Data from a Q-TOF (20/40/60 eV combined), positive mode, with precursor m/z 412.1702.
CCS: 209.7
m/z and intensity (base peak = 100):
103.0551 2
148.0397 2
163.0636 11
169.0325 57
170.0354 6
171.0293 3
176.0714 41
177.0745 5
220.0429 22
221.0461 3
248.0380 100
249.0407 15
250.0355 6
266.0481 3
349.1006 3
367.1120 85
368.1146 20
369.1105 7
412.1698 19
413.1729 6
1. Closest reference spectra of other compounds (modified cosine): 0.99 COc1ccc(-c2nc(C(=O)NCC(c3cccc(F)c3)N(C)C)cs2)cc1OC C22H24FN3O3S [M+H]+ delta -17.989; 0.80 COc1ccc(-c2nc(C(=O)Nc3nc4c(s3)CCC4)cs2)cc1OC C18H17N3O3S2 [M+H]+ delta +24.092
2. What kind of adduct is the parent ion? [M+H]+
3. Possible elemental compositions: C14H27ClFN7O2S (+2.4 ppm), C22H25N3O3S (+3.1 ppm), C15H25F3N5O3P (-4.3 ppm), C19H27ClFN5S (-7.4 ppm); 127 CHNOPSFCl formulas within 10 ppm
4. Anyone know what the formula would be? C22H25N3O3S
5. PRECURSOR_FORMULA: C22H26N3O3S+
6. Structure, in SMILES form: c1(C(=O)NCC(c2ccccc2)N(C)C)csc(-c2ccc(OC)c(OC)c2)n1
7. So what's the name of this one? 2-(3,4-dimethoxyphenyl)-N-[2-(dimethylamino)-2-phenylethyl]-1,3-thiazole-4-carboxamide
